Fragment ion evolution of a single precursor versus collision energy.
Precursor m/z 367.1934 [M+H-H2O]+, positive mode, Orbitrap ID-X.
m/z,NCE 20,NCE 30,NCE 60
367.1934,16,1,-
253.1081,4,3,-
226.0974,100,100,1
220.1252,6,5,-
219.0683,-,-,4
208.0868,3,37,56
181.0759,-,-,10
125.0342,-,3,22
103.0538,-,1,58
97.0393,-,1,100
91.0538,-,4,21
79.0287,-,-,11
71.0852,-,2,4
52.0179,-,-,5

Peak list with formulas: 226.0974 C13H12N3O+; 208.0868 C13H10N3+; 103.0538 C8H7+; 91.0538 C7H7+; 79.0287 C4H3N2+. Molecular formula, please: C19H25BN4O4. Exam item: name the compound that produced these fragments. Bortezomib. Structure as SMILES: CC(C)CC(NC(=O)C(Cc1ccccc1)NC(=O)c1cnccn1)B(O)O.
